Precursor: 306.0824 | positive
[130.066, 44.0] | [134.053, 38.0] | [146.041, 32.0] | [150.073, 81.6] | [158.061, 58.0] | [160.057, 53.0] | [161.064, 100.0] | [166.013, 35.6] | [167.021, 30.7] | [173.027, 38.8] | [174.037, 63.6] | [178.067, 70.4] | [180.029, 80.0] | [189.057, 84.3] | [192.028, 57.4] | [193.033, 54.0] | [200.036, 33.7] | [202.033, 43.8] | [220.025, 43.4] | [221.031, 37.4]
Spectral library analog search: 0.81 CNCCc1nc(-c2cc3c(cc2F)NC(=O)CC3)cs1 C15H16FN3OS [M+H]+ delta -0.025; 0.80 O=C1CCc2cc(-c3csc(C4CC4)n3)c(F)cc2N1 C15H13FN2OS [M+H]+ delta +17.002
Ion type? [M+H]+
Molecular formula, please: C13H12FN5OS
Rings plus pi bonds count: 10
functional_groups: lactam, guanidine, benzene ring, thiazole, aryl fluoride
Enter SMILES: NC(N)=Nc1nc(-c2cc3c(cc2F)NC(=O)CC3)cs1
Best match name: N''-[4-(7-fluoro-2-oxo-1,2,3,4-tetrahydroquinolin-6-yl)-1,3-thiazol-2-yl]guanidine
Instrument: Bruker timsTOF Pro 2
Which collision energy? 60 eV
Collision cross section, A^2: 173.3
